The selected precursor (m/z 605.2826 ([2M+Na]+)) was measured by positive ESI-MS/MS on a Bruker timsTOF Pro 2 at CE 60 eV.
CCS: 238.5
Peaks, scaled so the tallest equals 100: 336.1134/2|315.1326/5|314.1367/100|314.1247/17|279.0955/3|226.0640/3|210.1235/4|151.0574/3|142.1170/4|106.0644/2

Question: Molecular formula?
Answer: C16H21NO4
Question: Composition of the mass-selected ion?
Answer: C32H42N2NaO8+
Question: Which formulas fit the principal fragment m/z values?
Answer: 314.1367 C16H21NNaO4+, 210.1235 C13H17NNa+
Question: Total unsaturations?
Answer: 7
Question: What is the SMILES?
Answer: Cc1ccc(OCC(=O)N2CCCC(C(=O)O)C2)cc1C
Question: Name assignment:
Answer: 1-[2-(3,4-dimethylphenoxy)acetyl]piperidine-3-carboxylic acid
